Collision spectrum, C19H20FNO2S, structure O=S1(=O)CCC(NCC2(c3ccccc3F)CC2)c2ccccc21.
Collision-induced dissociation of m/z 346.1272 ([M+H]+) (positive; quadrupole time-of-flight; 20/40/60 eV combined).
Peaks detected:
[
346.128 41
198.059 8
181.032 9
149.077 100
147.061 7
135.027 8
134.053 10
134.019 5
129.070 8
121.045 15
117.070 9
116.062 17
115.055 10
109.045 75
101.039 7
91.054 8
]
CCS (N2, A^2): 176.9
